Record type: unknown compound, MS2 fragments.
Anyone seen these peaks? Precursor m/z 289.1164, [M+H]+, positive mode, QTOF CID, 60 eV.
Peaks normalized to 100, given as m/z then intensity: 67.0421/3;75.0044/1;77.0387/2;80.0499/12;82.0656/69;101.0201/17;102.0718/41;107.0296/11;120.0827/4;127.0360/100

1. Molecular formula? C13H15F3N2O2
2. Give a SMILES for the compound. c1(F)ccc(CNC(=O)N2CC(F)CC2CO)cc1F
3. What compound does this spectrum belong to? N-[(3,4-difluorophenyl)methyl]-4-fluoro-2-(hydroxymethyl)pyrrolidine-1-carboxamide
